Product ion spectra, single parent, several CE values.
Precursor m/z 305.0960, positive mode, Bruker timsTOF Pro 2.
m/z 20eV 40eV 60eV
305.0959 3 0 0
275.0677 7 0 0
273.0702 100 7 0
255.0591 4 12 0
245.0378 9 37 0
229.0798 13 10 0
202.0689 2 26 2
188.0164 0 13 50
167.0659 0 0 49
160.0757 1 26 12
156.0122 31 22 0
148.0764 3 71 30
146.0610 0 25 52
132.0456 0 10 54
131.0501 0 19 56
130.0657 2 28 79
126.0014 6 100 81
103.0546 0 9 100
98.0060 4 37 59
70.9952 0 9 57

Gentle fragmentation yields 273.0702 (C14H13N2O2S+) as the main ion, while stronger fragmentation makes 103.0546 (C8H7+) the main ion.
Adduct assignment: [M+H]+. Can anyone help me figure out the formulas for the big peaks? 273.0702 C14H13N2O2S+; 255.0591 C14H11N2OS+; 245.0378 C12H9N2O2S+; 229.0798 C13H13N2S+; 167.0659 C8H11N2S+; 160.0757 C10H10NO+; 156.0122 C6H6NO2S+; 148.0764 C9H10NO+. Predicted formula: C15H16N2O3S. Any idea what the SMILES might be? COCc1ncsc1C(=O)N1CCCc2cccc(O)c21.
